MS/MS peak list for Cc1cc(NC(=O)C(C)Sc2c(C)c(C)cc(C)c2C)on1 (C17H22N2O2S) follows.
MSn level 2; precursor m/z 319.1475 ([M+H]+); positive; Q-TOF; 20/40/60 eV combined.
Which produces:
- S > 30 %: 99.0556, 193.1051
- M 5–30 %: 82.0290, 105.0703, 119.0859, 133.1013, 134.1092, 147.1172, 163.0579, 165.0734, 178.0812, 319.1483
- W ≤ 5 %: 145.1014, 164.0650
